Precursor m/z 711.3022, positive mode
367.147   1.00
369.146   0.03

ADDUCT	[2M+Na]+
FORMULA	C19H24N2O2S
PRECURSOR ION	C38H48N4NaO4S2+
INSTRUMENT	Bruker timsTOF Pro 2
COLLISION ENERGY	60 eV
CCS	261.8
